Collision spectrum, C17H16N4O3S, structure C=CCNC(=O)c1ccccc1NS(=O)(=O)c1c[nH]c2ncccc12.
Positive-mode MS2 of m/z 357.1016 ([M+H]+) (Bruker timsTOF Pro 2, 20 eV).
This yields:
119.061 545 C7H7N2+
120.045 489 C7H6NO+
133.040 94 C7H5N2O+
159.092 223 C10H11N2+
176.096 48 C10H12N2O+
177.103 810 C10H13N2O+
181.007 999 C7H5N2O2S+
236.083 561
239.049 849 C10H11N2O3S+
274.066 86 C13H12N3O2S+
300.044 282 C14H10N3O3S+
357.103 49 C17H17N4O3S+
